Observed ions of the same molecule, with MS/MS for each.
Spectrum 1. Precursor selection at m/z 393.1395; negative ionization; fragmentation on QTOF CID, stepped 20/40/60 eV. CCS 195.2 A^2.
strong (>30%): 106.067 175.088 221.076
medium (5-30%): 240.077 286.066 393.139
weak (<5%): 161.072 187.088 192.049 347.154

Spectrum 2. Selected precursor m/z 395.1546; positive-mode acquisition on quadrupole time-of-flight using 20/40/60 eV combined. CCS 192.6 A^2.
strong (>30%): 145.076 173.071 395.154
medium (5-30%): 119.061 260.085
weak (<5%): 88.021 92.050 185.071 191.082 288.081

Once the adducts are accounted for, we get 394.1468 from 393.1395 as [M-H]-; 394.1473 from 395.1546 as [M+H]+.
Which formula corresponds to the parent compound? C21H22N4O2S. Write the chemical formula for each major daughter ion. from the [M+H]+ precursor, 260.085 C13H14N3OS+, 191.082 C10H11N2O2+, 173.071 C10H9N2O+, 145.076 C9H9N2+, 119.061 C7H7N2+. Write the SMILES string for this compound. Cc1cccc(NC(=O)C2CSCN2C(=O)Cc2cn3cccc(C)c3n2)c1.
